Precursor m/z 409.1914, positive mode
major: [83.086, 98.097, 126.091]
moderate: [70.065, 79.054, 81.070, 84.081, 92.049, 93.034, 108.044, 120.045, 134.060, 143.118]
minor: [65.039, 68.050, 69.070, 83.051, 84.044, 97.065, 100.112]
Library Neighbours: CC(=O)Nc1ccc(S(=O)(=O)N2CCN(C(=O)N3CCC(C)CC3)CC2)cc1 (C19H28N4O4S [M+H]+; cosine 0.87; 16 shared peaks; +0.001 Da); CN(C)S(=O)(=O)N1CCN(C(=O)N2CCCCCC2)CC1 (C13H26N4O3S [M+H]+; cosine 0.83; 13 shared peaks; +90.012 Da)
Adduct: [M+H]+
Formula: C19H28N4O4S
Fragments: 126.091 C7H12NO+; 98.097 C6H12N+; 83.086 C6H11+
Groups: amide, sulfonamide, urea, benzene ring, piperazine
Smiles: CC(=O)Nc1ccc(S(=O)(=O)N2CCN(C(=O)N3CCCCCC3)CC2)cc1
Instrument: Bruker timsTOF Pro 2
Collision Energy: 60 eV
Ccs: 198.4
